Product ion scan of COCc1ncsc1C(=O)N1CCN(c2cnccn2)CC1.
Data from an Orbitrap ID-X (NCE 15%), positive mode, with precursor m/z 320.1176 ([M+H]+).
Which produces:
**tall (30-100%)** 288.091 [C13H14N5OS+]
**medium (5-30%)** 126.001 [C5H4NOS+] 189.077 [C9H9N4O+] 320.117 [C14H18N5O2S+]
**short (0-5%)** 156.011 [C6H6NO2S+] 161.082 [C8H9N4+] 162.090 [C8H10N4+]
